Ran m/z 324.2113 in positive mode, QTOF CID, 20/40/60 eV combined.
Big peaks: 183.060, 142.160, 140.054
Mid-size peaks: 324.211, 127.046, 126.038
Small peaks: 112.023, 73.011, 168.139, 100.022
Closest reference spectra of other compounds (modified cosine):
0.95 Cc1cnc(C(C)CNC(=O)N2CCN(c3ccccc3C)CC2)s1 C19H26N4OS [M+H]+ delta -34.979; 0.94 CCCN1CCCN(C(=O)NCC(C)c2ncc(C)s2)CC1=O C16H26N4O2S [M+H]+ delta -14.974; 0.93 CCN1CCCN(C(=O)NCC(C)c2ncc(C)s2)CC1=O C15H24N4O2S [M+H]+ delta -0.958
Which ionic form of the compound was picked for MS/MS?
[M+H]+
Which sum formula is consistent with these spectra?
C17H29N3OS
Major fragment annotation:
183.060 C8H11N2OS+; 142.160 C9H20N+; 140.054 C7H10NS+
From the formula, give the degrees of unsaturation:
5
What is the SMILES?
Cc1cnc(C(C)CNC(=O)N2CCC(C(C)(C)C)CC2)s1
